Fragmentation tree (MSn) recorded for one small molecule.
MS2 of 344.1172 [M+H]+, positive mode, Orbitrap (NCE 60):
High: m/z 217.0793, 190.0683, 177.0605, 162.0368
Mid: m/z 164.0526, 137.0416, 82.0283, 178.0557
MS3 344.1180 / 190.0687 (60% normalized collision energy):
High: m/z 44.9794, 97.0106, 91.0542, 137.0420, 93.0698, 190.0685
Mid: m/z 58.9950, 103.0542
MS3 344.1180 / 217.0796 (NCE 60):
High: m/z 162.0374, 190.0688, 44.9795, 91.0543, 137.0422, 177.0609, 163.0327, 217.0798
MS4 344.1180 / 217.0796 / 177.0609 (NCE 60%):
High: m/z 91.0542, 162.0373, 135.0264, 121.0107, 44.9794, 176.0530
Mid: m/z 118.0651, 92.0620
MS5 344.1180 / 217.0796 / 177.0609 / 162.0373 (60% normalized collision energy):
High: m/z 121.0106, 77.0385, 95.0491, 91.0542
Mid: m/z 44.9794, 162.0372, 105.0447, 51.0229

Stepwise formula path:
C16H18N5O2S+, minus C5H6N4O2 gives C11H12NS+
C16H18N5O2S+, minus C4H5N3O2 gives C12H13N2S+, minus C2H2N gives C10H11NS+, minus CH3 gives C9H8NS+
{"formula": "C16H17N5O2S", "smiles": "Cc1ccc(C)c2sc(N3CC(OC(=O)c4cn(C)nn4)C3)nc12"}
